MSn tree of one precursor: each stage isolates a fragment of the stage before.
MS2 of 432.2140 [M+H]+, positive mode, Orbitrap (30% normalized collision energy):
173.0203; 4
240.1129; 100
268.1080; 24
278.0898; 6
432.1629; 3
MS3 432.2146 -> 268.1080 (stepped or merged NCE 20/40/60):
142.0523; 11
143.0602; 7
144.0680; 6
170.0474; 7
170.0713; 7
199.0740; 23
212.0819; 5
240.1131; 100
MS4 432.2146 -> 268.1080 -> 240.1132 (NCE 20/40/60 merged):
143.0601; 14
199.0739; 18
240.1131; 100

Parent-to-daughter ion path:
C23H26N7O2+ -(C8H12N4)-> C15H14N3O2+ -(CO)-> C14H14N3O+
FORMULA	C23H25N7O2
SMILES	CCC(C(=O)N1CCN(c2ncccn2)CC1)n1c2ccccc2c2cnn(C)c(=O)c21
NAME	3-METHYL-5-{1-OXO-1-[4-(PYRIMIDIN-2-YL)PIPERAZIN-1-YL]BUTAN-2-YL}-3H,4H,5H-PYRIDAZINO[4,5-B]INDOL-4-ONE
